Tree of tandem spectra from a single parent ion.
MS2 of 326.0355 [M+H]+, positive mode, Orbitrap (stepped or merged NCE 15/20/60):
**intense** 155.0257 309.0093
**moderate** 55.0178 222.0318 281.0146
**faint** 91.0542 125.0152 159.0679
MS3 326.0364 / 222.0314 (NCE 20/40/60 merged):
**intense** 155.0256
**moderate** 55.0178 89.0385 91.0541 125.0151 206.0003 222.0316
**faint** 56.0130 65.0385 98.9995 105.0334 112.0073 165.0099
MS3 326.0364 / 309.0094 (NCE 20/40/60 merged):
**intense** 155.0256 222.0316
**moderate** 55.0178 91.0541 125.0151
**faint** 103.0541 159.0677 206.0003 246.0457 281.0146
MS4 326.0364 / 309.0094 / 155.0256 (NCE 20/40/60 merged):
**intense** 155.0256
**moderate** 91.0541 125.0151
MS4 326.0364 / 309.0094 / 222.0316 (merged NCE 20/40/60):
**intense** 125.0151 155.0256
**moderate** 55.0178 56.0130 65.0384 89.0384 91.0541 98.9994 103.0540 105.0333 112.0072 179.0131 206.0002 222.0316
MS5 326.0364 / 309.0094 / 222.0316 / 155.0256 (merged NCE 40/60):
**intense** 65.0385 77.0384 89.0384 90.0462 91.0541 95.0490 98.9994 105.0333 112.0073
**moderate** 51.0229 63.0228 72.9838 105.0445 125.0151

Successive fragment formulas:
C13H13ClN3O3S+, minus H3N gives C13H10ClN2O3S+
formula: C13H12ClN3O3S
class: Organoheterocyclic compounds > Diazines > Pyrimidines and pyrimidine derivatives
smiles: COc1ccc(Cl)cc1-c1cc(=O)[nH]c(=S)n1CC(N)=O
